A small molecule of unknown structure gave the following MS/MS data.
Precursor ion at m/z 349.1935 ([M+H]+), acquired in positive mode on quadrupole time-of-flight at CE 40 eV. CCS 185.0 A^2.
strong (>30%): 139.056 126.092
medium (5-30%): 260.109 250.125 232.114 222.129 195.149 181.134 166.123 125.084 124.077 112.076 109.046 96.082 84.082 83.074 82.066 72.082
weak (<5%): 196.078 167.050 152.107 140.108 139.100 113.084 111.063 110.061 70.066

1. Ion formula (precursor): C19H26FN2O3+
2. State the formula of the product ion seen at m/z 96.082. C6H10N+
3. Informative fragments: 109.046 = fluorobenzyl, 84.082 = tetrahydropyridinium (piperidine type)
4. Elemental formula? C19H25FN2O3
5. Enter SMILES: c1cc(C)c(OCC(=O)N2CCC(C(=O)N3CCCC3)CC2)cc1F
